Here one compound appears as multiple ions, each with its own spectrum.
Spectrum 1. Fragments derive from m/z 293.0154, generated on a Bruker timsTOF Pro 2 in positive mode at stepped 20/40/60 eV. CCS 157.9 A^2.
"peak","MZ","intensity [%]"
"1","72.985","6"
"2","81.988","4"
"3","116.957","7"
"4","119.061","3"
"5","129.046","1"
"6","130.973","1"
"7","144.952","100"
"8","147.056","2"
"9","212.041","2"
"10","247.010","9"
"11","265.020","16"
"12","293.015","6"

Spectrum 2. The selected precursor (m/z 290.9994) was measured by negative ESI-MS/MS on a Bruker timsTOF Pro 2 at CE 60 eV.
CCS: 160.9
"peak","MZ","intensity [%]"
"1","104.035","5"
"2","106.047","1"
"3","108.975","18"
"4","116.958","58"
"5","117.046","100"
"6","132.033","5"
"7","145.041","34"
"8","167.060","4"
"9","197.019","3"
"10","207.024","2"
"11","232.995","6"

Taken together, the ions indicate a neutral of 292.0081 from 293.0154 as [M+H]+, 292.0067 from 290.9994 as [M-H]-.
1. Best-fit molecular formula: C13H9ClN2O2S
2. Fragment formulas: from the [M-H]- precursor, 232.995 C11H6ClN2S-; 145.041 C8H5N2O-; 117.046 C7H5N2-; 116.958 C4H2ClS-; 108.975 C5HOS-
3. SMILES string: c1ccc2c(c1)N(C(=O)c1sccc1Cl)CC(=O)N2
4. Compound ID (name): 4-(3-chlorothiophene-2-carbonyl)-1,2,3,4-tetrahydroquinoxalin-2-one
